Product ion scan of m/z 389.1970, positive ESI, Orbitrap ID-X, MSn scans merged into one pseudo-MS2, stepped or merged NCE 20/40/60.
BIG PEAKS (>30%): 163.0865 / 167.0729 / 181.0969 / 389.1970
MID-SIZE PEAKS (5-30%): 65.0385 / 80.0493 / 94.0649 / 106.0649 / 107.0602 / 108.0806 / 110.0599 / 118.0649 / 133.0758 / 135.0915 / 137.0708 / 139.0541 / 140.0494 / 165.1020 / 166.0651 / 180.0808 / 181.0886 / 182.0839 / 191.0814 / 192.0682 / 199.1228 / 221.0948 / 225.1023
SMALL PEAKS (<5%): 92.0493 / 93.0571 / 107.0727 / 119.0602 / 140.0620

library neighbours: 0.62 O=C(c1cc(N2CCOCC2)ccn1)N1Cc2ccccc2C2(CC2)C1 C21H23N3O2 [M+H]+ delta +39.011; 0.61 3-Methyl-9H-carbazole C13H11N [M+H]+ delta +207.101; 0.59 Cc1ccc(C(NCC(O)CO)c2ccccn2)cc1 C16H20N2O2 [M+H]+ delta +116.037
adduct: [M+H]+
candidate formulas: C15H25F5N4O2 (-0.1 ppm), C23H24N4O2 (-0.5 ppm), C17H35Cl2FN2S (+3.9 ppm); 43 CHNOPSFCl formulas within 5 ppm
formula: C23H24N4O2
fragments: 191.0814 C10H11N2O2+; 181.0886 C13H11N+; 180.0808 C13H10N+; 167.0729 C12H9N+; 166.0651 C12H8N+; 163.0865 C9H11N2O+; 135.0915 C8H11N2+; 94.0649 C6H8N+
smiles: Cc1ccc(Cc2ccccn2)cc1NC(=O)c1cncc(N2CCOCC2)c1
